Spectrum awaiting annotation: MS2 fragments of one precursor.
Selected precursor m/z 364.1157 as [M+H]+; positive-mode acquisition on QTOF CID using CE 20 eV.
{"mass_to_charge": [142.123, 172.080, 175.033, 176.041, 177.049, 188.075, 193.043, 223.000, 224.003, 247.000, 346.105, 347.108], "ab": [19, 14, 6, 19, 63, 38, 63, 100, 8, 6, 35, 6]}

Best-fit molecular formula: C17H21N3O2S2. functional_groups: amide, benzene ring. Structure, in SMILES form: O=C(CS(=O)Cc1nnc(-c2ccccc2)s1)NC1CCCCC1.
